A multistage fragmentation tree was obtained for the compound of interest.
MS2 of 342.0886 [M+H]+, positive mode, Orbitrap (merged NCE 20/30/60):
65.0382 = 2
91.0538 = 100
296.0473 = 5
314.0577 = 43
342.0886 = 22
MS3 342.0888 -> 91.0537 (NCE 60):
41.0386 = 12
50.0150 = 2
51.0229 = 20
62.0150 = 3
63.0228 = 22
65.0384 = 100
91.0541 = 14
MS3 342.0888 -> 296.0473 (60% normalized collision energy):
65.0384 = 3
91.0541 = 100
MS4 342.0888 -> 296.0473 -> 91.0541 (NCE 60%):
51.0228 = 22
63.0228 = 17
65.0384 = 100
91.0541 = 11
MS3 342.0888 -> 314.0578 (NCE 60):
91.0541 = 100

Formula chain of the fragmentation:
C19H17ClNO3+ -(C12H10ClNO3)-> C7H7+
C19H17ClNO3+ -(C2H6O)-> C17H11ClNO2+ -(C10H4ClNO2)-> C7H7+
C19H17ClNO3+ -(C2H4)-> C17H13ClNO3+
Formula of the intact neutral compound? C19H16ClNO3
Structure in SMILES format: CCOC(=O)c1cnc2cc(Cl)ccc2c1OCc1ccccc1
